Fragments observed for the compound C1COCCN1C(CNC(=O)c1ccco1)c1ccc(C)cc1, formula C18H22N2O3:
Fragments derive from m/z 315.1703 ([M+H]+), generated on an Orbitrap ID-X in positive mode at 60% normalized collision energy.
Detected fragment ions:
# Peak m/z	INTENSITY
95.0123	1000
119.0487	65
142.0773	61
145.0280	312
156.0678	24
157.0756	63
157.1006	27
160.0753	41
